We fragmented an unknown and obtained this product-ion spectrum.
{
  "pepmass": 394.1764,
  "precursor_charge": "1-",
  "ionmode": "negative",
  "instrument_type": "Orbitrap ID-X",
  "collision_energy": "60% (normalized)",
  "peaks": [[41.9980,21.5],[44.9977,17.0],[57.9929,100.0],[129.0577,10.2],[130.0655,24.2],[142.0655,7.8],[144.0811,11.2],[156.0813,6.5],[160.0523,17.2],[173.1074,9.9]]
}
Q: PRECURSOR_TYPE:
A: [M+HCOO]-
Q: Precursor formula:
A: C22H24N3O4-
Q: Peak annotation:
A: 173.1074 C11H13N2-, 144.0811 C10H10N-, 142.0655 C10H8N-, 130.0655 C9H8N-, 129.0577 C9H7N-, 57.9929 CNO2-, 44.9977 CHO2-, 41.9980 CNO-
Q: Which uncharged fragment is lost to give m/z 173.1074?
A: C11H11NO4
Q: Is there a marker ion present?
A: 41.9980 = cyanate
Q: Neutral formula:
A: C21H23N3O2
Q: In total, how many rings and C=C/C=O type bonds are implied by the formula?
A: 12
Q: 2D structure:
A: Cc1[nH]c2ccccc2c1CCNCc1ccc(C=CC(=O)NO)cc1
Q: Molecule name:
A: Panobinostat
